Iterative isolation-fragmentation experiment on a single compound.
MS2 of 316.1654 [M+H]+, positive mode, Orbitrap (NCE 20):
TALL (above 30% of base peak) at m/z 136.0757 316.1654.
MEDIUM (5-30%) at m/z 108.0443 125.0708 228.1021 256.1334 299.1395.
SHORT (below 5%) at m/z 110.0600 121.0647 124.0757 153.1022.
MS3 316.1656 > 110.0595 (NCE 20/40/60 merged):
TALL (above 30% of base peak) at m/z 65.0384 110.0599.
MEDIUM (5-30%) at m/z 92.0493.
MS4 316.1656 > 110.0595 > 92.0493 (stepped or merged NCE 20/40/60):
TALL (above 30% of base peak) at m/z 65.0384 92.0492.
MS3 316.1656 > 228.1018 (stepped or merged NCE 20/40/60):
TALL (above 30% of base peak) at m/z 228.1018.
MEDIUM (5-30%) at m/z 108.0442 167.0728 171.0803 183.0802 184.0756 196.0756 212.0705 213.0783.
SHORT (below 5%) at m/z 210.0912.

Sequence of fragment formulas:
C17H22N3O3+ -(C11H14N2O2)-> C6H8NO+ -(H2O)-> C6H6N+
Formula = C17H21N3O3
Smiles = CCOc1ncccc1CNC(=O)NCc1cccc(OC)c1
Name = 3-[(2-ETHOXYPYRIDIN-3-YL)METHYL]-1-[(3-METHOXYPHENYL)METHYL]UREA
